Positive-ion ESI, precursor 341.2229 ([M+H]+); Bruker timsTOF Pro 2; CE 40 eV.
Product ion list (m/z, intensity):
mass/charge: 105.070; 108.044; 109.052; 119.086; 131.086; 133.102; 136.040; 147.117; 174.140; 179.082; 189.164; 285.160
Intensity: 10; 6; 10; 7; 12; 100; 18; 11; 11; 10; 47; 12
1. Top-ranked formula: C21H28N2O2
2. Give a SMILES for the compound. Cc1cc(C(C)(C)C)cc(C)c1CCNC(=O)c1ccn(C)c(=O)c1
